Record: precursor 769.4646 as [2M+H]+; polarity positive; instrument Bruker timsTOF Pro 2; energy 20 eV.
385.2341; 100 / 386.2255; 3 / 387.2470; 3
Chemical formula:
C20H28N6O2
Which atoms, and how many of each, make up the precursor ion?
C40H57N12O4+
Which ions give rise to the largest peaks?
385.2341 C20H29N6O2+
